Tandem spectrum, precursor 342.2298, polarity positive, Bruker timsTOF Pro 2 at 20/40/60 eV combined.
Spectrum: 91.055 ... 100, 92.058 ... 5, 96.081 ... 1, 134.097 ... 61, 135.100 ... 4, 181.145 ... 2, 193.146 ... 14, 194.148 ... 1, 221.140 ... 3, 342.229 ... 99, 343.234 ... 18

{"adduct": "[M+H]+", "formula": "C19H27N5O", "smiles": "CCn1cnnc1C1CCN(C(=O)CN(C)Cc2ccccc2)CC1"}
